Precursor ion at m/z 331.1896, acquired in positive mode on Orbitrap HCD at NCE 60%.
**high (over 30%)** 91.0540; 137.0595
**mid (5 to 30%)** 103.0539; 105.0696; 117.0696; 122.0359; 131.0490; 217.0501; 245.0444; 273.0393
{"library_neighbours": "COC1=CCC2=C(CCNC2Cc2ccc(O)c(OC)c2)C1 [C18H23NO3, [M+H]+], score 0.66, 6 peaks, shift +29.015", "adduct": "[M+H]+", "neutral_mass": "330.1831", "formula": "C20H26O4", "np_class": "Shikimates and Phenylpropanoids; Diarylheptanoids", "groups": "phenol; alcohol; methoxy; benzene ring", "smiles": "COc1cc(CCC(O)CC(O)CCc2ccccc2)ccc1O", "name": "1-(4-hydroxy-3-methoxyphenyl)-7-phenylheptane-3,5-diol", "reported_from": "Alpinia officinarum"}
